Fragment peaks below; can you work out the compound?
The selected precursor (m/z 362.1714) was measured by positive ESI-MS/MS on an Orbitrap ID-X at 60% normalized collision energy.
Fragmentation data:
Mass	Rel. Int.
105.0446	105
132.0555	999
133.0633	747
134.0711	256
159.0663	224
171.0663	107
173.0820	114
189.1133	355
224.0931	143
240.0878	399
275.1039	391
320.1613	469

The [M+H]+ assignment implies a neutral mass of 362.1714 - 1.0073 = 361.1641 Da.
32 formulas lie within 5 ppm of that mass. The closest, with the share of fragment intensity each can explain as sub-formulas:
C14H19F4N7 +0.9 ppm, 85%
C11H23N9O3S -0.9 ppm, 80%
C15H24FN3O6 -2.2 ppm, 61%
C19H19N7O -2.7 ppm, 100%
Given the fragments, C19H19N7O is the most plausible formula (-2.7 ppm; RDBE 14).
Fragment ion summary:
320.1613 C17H18N7+, loss of C2H2O
275.1039 C15H11N6+, loss of C4H9NO
240.0878 C12H10N5O+, loss of C7H10N2
133.0633 C7H7N3+, loss of C12H13N4O
132.0555 C7H6N3+, loss of C12H14N4O
The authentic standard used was 1-(1H-1,3-BENZODIAZOL-2-YL)-4-(1-ETHYL-1H-PYRAZOL-4-YL)-3-METHYL-1H,4H,5H,6H,7H-PYRAZOLO[3,4-B]PYRIDIN-6-ONE, C19H19N7O, SMILES CCn1cc(C2CC(=O)Nc3c2c(C)nn3-c2nc3ccccc3[nH]2)cn1.
